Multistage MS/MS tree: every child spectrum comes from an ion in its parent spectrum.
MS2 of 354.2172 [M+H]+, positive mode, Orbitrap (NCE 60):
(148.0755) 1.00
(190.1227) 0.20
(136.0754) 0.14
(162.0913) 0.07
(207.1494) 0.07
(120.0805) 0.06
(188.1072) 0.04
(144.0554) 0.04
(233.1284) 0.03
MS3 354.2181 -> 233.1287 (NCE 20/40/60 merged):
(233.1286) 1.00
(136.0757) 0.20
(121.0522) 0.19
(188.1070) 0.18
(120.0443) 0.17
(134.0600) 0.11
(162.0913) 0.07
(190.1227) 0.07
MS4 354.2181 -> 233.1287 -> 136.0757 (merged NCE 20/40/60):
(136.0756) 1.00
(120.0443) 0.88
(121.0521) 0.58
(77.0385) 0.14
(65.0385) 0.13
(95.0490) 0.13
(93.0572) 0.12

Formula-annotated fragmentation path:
C21H28N3O2+ -(C8H11N)-> C13H17N2O2+ -(C5H7NO)-> C8H10NO+
Neutral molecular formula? C21H27N3O2
Q: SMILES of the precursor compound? COc1ccccc1N1CCC(CNC(=O)c2cc3c([nH]2)CCCC3)C1
